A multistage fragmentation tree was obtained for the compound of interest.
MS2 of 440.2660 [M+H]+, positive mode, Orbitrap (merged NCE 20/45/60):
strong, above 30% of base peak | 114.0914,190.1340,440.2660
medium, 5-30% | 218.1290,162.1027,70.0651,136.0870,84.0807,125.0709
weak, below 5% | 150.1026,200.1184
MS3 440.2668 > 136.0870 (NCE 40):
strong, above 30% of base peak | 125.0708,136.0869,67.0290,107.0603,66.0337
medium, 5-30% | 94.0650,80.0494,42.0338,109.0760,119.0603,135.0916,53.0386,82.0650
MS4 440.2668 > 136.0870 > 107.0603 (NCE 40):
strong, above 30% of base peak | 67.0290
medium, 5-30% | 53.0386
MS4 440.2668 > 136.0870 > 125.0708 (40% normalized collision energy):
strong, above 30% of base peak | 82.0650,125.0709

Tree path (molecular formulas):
C24H34N5O3+ -(C17H24N2O3)-> C7H10N3+ -(CH3N)-> C6H7N2+
formula	C24H33N5O3
smiles	Cc1cc(C)nc(N2CCCC(C(=O)Nc3ccccc3OCCN3CCOCC3)C2)n1
name	EiM08-38574
